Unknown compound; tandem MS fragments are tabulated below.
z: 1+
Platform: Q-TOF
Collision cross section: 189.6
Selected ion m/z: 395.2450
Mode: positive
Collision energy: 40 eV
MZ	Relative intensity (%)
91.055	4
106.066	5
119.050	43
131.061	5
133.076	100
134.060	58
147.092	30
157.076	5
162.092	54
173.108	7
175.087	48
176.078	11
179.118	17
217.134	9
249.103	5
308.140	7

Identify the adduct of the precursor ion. [M+H]+. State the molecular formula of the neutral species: C23H30N4O2. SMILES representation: CC(C)n1nccc1C12CCC(C1)C2C(=O)NCc1cccc(C(=O)N(C)C)c1. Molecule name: N-{[3-(dimethylcarbamoyl)phenyl]methyl}-1-[1-(propan-2-yl)-1H-pyrazol-5-yl]bicyclo[2.1.1]hexane-5-carboxamide.
